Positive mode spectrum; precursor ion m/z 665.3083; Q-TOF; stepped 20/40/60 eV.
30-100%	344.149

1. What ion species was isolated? [2M+Na]+
2. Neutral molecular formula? C18H19N5O
3. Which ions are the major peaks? 344.149 C18H19N5NaO+
4. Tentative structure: CC1(C)C(NC(=O)Nc2nc3ccccn3n2)C1c1ccccc1
5. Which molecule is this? rac-3-[(1R,3S)-2,2-dimethyl-3-phenylcyclopropyl]-1-{[1,2,4]triazolo[1,5-a]pyridin-2-yl}urea
